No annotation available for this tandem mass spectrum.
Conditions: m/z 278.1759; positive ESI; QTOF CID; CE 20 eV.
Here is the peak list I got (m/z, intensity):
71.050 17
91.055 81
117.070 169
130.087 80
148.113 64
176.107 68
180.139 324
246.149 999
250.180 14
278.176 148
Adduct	[M+H]+
Neutral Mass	277.1678
Diagnostic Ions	91.055 = benzyl/tropylium
Formula	C16H23NO3
Rdbe	6
Groups	amide, methoxy, benzene ring
Smiles	COCC(Cc1ccccc1)N(C)C(=O)C1CCCO1
